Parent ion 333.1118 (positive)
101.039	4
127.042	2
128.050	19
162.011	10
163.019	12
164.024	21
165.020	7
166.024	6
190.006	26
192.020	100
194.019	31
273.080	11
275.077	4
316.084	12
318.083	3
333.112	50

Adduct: [M+H]+
Formula: C16H17ClN4O2
Smiles: NC(=O)NC1CCN(C(=O)c2ccc(Cl)c3ncccc23)CC1
Instrument: Bruker timsTOF Pro 2
Collision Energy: 20/40/60 eV combined
Ccs: 173.7
